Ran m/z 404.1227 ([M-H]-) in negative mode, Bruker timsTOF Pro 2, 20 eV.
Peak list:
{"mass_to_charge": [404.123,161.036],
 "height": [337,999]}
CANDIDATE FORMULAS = C20H18F3N3O3 (-0.1 ppm), C25H24ClNS (-4.5 ppm), C11H21F6N3O6 (-8.6 ppm); 153 CHNOPSFCl formulas within 10 ppm
FORMULA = C20H18F3N3O3
PRECURSOR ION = C20H17F3N3O3-
FRAGMENTS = 161.036 C8H5N2O2-
GROUPS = amide; benzene ring; pyrimidine; trifluoromethyl
SMILES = CN(Cc1ccccc1C(F)(F)F)C(=O)CCn1c(=O)[nH]c(=O)c2ccccc21
